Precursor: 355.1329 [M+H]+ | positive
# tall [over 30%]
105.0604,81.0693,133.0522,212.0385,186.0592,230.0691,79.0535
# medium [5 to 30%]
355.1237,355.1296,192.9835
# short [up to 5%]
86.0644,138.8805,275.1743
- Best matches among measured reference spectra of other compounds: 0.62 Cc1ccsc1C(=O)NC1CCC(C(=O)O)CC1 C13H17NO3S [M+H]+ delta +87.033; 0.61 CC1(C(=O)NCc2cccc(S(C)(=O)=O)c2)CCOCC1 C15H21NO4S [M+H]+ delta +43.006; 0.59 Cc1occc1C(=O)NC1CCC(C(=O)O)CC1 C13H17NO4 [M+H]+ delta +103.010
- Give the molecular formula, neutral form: C16H22N2O5S
- Which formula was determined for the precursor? C16H23N2O5S+
- Assign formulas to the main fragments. 212.0385 C9H10NO3S+; 192.9835 C8H3NO3S+; 186.0592 C8H12NO2S+; 133.0522 C8H7NO+; 81.0693 C6H9+; 79.0535 C6H7+
- Which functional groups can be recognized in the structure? carboxylic acid, amide, aniline nitrogen, sulfonamide, benzene ring
- Give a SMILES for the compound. Cc1ccc(C(=O)NC2CCC(C(=O)O)CC2)cc1NS(C)(=O)=O
- Instrument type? Bruker timsTOF Pro 2
- CE: 20/40/60 eV combined
- CCS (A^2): 198.8
